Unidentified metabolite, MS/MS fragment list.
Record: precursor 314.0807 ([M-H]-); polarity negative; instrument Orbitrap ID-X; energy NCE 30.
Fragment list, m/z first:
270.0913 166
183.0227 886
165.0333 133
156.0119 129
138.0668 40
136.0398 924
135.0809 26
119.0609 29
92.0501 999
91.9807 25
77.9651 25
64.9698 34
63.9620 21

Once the [M-H]- adduct is accounted for, M = 314.0807 + 1.0073 = 315.0880 Da.
Candidates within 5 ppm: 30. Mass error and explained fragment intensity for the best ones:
C12H17N3O5S -2.9 ppm, 100%
C10H11F2N7O3 -3.7 ppm, 97%
C10H16F3N3O3S +4.9 ppm, 95%
C12H17N3O5S accounts for m/z 64.9698 as HO2S-, something the runner-up C10H11F2N7O3 cannot do.
Note: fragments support C12H17N3O5S best. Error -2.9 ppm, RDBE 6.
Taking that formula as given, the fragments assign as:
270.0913 C11H16N3O3S-, loss of carbon dioxide (CO2)
183.0227 C7H7N2O2S-, loss of C5H9NO3
165.0333 C4H9N2O3S-, loss of C8H7NO2
136.0398 C7H6NO2-, loss of C5H10N2O3S
92.0501 C6H6N-, loss of C6H10N2O5S
64.9698 HO2S-, loss of C12H15N3O3
Here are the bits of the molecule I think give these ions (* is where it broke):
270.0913 *c1cccc(CCNS(=O)(=O)N2CCOCC2)n1
183.0227 *c1cccc(CCNS(*)(=O)=O)n1
165.0333 *NS(=O)(=O)N1CCOCC1
136.0398 *Cc1cccc(C(=O)O)n1
Our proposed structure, C(Cc1cccc(C(=O)O)n1)NS(=O)(=O)N1CCOCC1, matches the formula C12H17N3O5S.
